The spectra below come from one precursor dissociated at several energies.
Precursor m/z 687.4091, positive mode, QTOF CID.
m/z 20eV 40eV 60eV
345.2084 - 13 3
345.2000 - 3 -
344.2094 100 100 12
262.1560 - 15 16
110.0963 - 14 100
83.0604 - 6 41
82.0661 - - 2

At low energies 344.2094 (C18H26N5O2+) dominates the spectrum; 110.0963 (C7H12N+) does so at high energies.
1. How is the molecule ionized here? [2M+H]+
2. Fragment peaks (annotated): 344.2094 C18H26N5O2+, 262.1560 C14H20N3O2+, 110.0963 C7H12N+, 83.0604 C4H7N2+
3. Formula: C18H25N5O2
4. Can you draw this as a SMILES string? CN1CCCC(CNC(=O)c2cc(C3CC3)no2)C1c1cncn1C
